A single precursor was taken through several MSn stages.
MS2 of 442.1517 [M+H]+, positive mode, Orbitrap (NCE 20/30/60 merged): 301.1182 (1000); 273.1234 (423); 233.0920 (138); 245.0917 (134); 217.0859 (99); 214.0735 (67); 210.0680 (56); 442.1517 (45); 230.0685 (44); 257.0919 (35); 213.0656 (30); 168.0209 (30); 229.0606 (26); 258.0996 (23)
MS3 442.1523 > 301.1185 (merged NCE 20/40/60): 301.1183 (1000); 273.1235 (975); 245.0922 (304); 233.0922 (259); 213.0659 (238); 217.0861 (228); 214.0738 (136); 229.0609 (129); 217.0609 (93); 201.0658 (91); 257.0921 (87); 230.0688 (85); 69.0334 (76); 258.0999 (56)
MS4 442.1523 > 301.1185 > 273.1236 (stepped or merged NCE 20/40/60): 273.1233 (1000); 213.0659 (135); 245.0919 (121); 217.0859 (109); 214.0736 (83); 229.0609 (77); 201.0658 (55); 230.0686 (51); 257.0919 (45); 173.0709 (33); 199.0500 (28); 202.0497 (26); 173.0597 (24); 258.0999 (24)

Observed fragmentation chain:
C23H25ClN3O4+ -(C7H8ClN)-> C16H17N2O4+ -(CO)-> C15H17N2O3+
FORMULA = C23H24ClN3O4
SMILES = COc1ccc(-c2ccc(=O)n(CCCC(=O)Nc3cccc(Cl)c3C)n2)cc1OC
